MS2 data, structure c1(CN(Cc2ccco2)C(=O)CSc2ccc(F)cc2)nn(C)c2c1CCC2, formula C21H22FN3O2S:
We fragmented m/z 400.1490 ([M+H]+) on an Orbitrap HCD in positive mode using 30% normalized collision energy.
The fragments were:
81.033 ... 100.0 (C5H5O+); 135.091 ... 89.4 (C8H11N2+); 215.118 ... 6.0 (C13H15N2O+); 203.118 ... 5.8; 150.102 ... 2.8 (C8H12N3+);
53.038 ... 2.6 (C4H5+)
